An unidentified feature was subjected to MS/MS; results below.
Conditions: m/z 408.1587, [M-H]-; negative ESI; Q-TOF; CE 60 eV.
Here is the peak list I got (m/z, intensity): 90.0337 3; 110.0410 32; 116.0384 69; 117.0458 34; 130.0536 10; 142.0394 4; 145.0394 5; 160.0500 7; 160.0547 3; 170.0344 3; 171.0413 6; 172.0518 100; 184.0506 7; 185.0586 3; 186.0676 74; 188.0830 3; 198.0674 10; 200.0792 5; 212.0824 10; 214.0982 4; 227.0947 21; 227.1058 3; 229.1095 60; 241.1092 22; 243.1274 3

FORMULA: C20H20FN7O2
SMILES: O=C(CN1CCN(C(=O)c2cccc(-n3cnnn3)c2)CC1)Nc1cccc(F)c1
